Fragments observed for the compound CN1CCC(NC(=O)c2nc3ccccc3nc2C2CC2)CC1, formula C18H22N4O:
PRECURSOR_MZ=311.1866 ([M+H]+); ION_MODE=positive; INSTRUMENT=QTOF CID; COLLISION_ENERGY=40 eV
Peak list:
70.0650 18
83.0724 3
96.0810 10
98.0968 100
169.0766 23
CCS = 181.5
